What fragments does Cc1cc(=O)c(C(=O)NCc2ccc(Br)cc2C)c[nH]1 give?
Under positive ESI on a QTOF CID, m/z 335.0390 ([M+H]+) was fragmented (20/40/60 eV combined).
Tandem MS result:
weak, up to 5%: 78.0468, 136.0401
medium, 5 to 30%: 103.0548, 104.0624, 335.0395
strong, over 30%: 182.9810
Collision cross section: 177.3
